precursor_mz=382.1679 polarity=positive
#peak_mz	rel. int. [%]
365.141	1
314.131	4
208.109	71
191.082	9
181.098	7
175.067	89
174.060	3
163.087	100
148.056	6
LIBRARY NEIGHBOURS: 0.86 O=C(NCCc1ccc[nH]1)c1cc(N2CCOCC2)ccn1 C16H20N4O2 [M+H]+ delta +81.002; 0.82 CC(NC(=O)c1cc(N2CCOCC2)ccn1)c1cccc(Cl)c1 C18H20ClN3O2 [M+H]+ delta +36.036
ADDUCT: [M+H]+
FORMULA: C20H20FN5O2
PRECURSOR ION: C20H21FN5O2+
FRAGMENTS: 208.109 C10H14N3O2+, 175.067 C10H8FN2+, 163.087 C9H11N2O+
SMILES: O=C(NC(c1ccc(F)cc1)c1ncc[nH]1)c1cc(N2CCOCC2)ccn1
NAME: N-[(4-fluorophenyl)(1H-imidazol-2-yl)methyl]-4-(morpholin-4-yl)pyridine-2-carboxamide
INSTRUMENT: Bruker timsTOF Pro 2
COLLISION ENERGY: 40 eV
CCS: 199.0
